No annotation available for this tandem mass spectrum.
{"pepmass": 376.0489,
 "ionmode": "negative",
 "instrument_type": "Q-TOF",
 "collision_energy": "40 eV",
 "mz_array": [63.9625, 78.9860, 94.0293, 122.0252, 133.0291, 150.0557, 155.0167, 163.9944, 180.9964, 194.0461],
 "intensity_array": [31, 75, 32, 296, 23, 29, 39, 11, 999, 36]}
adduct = [M-H]-
formula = C17H15NO7S
smiles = CS(=O)(=O)c1ccccc1C(=O)Nc1cc2c(cc1C(=O)O)OCCO2
name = 7-(2-methanesulfonylbenzamido)-2,3-dihydro-1,4-benzodioxine-6-carboxylic acid
